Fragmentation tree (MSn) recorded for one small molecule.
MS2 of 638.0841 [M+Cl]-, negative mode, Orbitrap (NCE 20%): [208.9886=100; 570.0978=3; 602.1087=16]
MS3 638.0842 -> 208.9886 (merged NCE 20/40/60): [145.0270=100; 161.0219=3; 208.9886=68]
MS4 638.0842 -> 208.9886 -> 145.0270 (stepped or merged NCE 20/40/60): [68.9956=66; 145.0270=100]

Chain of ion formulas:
C27H23ClF6NO6S- -(C20H19ClF3NO4)-> C7H4F3O2S- -(O2S)-> C7H4F3-
- From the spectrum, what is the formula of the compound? C27H23F6NO6S
- SMILES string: c1(OC(F)F)cc(F)cc(-c2ccc3c(c2)N(S(=O)(=O)c2cccc(C(F)(F)F)c2)CC(CC(C)(C)C(=O)O)O3)c1
- What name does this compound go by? Cintirorgon
